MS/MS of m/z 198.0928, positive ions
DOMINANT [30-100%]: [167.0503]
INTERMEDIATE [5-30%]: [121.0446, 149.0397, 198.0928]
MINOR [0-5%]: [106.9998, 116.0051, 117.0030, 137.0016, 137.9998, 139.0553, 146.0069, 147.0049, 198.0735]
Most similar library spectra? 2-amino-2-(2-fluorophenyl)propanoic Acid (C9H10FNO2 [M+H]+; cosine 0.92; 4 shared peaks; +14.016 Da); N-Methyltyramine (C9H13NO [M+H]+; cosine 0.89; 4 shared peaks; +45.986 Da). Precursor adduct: [M+H]+. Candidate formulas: C10H12FNO2 (+1.6 ppm), C7H13F2NO3 (-4.2 ppm). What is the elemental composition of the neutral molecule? C10H12FNO2. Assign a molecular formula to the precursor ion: C10H13FNO2+. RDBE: 5. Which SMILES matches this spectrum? CNC(C)(C(=O)O)c1ccc(F)cc1. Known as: 2-(4-fluorophenyl)-2-(methylamino)propanoic acid. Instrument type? Orbitrap ID-X. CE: NCE 15.
